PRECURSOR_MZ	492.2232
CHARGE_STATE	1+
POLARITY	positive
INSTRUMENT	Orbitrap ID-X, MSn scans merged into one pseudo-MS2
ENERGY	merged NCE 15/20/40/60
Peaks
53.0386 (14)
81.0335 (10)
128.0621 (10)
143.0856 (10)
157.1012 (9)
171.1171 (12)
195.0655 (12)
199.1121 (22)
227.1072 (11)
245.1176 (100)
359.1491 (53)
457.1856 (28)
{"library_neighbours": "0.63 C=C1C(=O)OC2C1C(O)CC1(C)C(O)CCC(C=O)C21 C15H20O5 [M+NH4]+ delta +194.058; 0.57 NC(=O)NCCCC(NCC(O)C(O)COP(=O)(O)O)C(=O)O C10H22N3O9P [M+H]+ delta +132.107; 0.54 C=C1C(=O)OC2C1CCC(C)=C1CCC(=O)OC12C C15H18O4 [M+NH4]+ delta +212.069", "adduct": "[M+NH4]+", "neutral_mass": "474.1890", "formula": "C25H30O9", "rdbe": "11", "np_class": "Terpenoids / Sesquiterpenoids", "smiles": "C(O)C=C(C)C(=O)OCC(=CCO)C(=O)OC1CC(=C)C2CC(=O)C(C)C2C2OC(=O)C(=C)C12", "reported_from": "Perityle vaseyi, Perityle emoryi"}
